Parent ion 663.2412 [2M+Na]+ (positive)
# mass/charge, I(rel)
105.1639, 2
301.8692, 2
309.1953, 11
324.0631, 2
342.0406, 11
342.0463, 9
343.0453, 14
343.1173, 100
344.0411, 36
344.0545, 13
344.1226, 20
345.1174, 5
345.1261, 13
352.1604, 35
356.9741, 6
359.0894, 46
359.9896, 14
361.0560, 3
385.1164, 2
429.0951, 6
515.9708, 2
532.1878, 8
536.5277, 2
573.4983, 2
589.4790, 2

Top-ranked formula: C18H16N4O2. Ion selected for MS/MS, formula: C36H32N8NaO4+. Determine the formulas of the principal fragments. 343.1173 C18H16N4NaO2+. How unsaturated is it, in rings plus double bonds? 13. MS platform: Bruker timsTOF Pro 2. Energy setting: 20 eV. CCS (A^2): 238.1.
